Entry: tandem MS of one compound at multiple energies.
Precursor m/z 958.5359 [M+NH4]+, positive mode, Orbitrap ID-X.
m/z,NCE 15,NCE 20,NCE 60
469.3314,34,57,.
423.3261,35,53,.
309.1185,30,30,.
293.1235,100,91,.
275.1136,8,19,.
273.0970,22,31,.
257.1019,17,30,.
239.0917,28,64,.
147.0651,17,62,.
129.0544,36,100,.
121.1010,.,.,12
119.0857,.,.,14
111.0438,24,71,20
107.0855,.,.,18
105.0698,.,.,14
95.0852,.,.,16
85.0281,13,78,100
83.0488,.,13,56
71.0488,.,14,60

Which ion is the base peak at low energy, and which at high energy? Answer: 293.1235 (C12H21O8+) and 85.0281 (C4H5O2+), respectively.
Interpreted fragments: 469.3314 C30H45O4+; 423.3261 C29H43O2+; 309.1185 C12H21O9+; 293.1235 C12H21O8+; 275.1136 C12H19O7+; 273.0970 C12H17O7+; 257.1019 C12H17O6+; 147.0651 C6H11O4+. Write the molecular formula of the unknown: C48H76O18. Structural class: Prenol lipids / Terpene glycosides. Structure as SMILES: CC1CCC2(C(=O)O)CCC3(C(=O)O)C(=CCC4C5(C)CCC(OC6OC(CO)C(O)C(OC7OC(C)C(OC8OC(C)C(O)C(O)C8O)C(O)C7O)C6O)C(C)(C)C5CCC43C)C2C1C.
